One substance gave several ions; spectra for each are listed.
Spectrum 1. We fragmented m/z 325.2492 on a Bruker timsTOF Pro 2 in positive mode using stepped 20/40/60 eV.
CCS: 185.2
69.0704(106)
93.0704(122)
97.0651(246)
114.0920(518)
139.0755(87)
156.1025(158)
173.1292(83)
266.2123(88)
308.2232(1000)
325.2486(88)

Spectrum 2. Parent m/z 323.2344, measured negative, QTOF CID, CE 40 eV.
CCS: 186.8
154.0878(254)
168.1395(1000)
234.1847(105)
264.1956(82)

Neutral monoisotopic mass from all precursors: 324.2419 from 325.2492 as [M+H]+; 324.2417 from 323.2344 as [M-H]-.
formula	C18H32N2O3
fragments	from the [M-H]- precursor, 264.1956 C16H26NO2-, 234.1847 C15H24NO-, 168.1395 C10H18NO-, 154.0878 C8H12NO2-
smiles	CC1(C)CCCC(CC(=O)NC(CC(N)=O)C2CCOCC2)C1
